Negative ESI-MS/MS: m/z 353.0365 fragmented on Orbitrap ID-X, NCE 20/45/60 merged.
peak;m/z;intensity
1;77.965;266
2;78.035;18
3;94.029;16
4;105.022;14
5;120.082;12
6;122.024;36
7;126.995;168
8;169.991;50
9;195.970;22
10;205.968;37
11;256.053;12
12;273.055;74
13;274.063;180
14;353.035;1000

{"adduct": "[M-H]-", "neutral_mass": "354.0441", "formula": "C15H15ClN2O4S", "fragments": "274.063 C15H13ClNO2-, 273.055 C15H12ClNO2-, 205.968 C6H5ClNO3S-, 169.991 C6H4NO3S-, 126.995 C6H4ClO-, 77.965 NO2S-", "class": "Benzenoids > Benzene and substituted derivatives > Anilides", "smiles": "Cc1cccc(C)c1NC(=O)c1cc(S(N)(=O)=O)c(Cl)cc1O", "name": "Xipamide"}
